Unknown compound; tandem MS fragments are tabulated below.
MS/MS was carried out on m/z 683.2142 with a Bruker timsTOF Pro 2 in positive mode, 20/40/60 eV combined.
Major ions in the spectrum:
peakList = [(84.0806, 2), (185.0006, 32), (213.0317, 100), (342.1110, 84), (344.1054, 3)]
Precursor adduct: [2M+H]+. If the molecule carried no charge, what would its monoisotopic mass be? 341.1030. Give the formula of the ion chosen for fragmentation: C32H41Cl2N2O10+. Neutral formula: C16H20ClNO5. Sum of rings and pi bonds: 7. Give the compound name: 1-(3-chloro-4-ethoxy-5-methoxybenzoyl)piperidine-2-carboxylic acid. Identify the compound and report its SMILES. CCOc1c(Cl)cc(C(=O)N2CCCCC2C(=O)O)cc1OC.
